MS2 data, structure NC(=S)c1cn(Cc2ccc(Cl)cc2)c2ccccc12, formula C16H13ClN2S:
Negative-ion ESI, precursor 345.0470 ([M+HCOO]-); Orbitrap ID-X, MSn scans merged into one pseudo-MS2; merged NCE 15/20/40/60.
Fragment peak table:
**Tall (over 30%)** 141.046	299.041 [C16H12ClN2S-]
**Medium (5 to 30%)** 57.975 [CNS-]	65.014	174.026 [C9H6N2S-]	265.054
**Short (up to 5%)** 44.998
